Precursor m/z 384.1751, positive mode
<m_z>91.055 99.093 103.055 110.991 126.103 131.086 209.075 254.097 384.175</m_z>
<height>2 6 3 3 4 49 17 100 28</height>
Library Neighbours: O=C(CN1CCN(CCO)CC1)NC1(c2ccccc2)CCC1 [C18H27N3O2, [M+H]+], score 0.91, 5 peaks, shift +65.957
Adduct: [M+H]+
Neutral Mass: 383.1667
Candidate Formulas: C29H21N (+1.1 ppm), C21H25N3O2S (+2.8 ppm), C11H26F4N5O3P (-8.1 ppm); 79 CHNOPSFCl formulas within 10 ppm
Formula: C21H25N3O2S
Fragments: 209.075 C10H13N2OS+; 131.086 C10H11+; 126.103 C6H12N3+; 103.055 C8H7+; 99.093 C5H11N2+
Rdbe: 11
Groups: amide; tertiary amine; benzene ring; piperazine; thiophene
Name: N-(1-phenylcyclobutyl)-2-[4-(thiophene-2-carbonyl)piperazin-1-yl]acetamide
Smiles: O=C(CN1CCN(C(=O)c2cccs2)CC1)NC1(c2ccccc2)CCC1
Instrument: Bruker timsTOF Pro 2
Collision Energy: 20 eV
Ccs: 198.3
